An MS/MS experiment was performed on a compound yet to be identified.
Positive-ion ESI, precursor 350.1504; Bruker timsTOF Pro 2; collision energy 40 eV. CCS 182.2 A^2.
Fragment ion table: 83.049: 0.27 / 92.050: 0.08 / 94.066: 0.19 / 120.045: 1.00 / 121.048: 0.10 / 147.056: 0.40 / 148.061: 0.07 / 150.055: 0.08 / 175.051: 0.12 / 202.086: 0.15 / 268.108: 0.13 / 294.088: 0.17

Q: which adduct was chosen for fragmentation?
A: [M+H]+
Q: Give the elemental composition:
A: C20H19N3O3
Q: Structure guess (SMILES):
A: Cc1nc2cc(NC(=O)c3ccc(NC(=O)C4CC4C)cc3)ccc2o1
